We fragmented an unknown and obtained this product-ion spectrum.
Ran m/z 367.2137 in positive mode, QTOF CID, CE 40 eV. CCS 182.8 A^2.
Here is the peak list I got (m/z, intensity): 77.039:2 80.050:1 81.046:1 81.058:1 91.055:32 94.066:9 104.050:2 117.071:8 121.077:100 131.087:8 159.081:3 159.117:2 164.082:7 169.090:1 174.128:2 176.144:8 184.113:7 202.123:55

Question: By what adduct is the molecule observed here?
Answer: [M+H]+
Question: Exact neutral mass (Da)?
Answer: 366.2056
Question: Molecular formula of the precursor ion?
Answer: C21H27N4O2+
Question: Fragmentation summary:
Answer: 202.123 C13H16NO+, 121.077 C7H9N2+, 117.071 C9H9+, 94.066 C6H8N+, 91.055 C7H7+
Question: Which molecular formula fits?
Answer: C21H26N4O2
Question: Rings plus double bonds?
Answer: 11
Question: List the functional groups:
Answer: amide; benzene ring; piperidine; pyrazole
Question: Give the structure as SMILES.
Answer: CC1CCN(C(=O)C(=O)NC2CCc3[nH]ncc3C2)CC1c1ccccc1
